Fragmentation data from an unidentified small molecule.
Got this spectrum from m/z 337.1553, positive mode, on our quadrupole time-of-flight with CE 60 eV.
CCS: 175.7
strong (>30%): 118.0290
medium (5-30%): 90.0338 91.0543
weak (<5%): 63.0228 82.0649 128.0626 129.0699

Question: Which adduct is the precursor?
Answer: [M+H]+
Question: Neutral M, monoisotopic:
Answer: 336.1474
Question: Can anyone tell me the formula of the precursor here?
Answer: C20H21N2O3+
Question: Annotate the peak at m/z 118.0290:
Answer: C7H4NO+
Question: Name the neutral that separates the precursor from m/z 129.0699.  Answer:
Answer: C10H12N2O3
Question: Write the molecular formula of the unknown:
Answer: C20H20N2O3
Question: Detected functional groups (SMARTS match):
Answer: amide; alcohol; benzene ring; pyridine; piperidine; furan
Question: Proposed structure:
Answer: O=C(c1nccc2occc12)N1CCCC(CO)(c2ccccc2)C1
